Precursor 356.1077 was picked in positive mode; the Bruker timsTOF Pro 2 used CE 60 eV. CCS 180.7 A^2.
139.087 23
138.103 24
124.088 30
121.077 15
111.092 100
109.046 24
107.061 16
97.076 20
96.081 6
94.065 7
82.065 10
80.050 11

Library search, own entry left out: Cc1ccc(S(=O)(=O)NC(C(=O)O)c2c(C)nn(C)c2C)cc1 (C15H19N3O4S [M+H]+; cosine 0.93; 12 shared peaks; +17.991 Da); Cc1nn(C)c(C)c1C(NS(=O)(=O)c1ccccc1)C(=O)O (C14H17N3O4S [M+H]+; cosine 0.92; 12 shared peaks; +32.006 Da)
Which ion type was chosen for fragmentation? [M+H]+
Formula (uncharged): C15H18FN3O4S
SMILES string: Cc1cc(F)cc(S(=O)(=O)NC(C(=O)O)c2c(C)nn(C)c2C)c1
Proposed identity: 2-(3-fluoro-5-methylbenzenesulfonamido)-2-(1,3,5-trimethyl-1H-pyrazol-4-yl)acetic acid
